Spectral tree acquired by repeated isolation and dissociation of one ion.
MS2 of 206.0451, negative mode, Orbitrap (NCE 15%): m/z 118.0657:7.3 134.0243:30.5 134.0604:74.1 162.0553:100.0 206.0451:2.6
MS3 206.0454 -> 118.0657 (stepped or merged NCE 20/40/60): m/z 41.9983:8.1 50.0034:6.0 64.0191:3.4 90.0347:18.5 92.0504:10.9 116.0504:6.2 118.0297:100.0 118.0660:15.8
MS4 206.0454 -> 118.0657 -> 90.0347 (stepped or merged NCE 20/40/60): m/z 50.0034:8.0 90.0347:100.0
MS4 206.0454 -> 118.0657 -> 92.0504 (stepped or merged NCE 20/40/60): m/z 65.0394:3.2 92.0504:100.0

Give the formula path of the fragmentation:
C10H8NO4- -(C2O4)-> C8H8N- -(C2H4)-> C6H4N-
C10H8NO4- -(C2O4)-> C8H8N- -(C2H2)-> C6H6N-
Q: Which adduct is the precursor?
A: [M-H]-
Q: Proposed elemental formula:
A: C10H9NO4
Q: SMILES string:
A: CC(C(=O)O)n1c(=O)oc2ccccc21
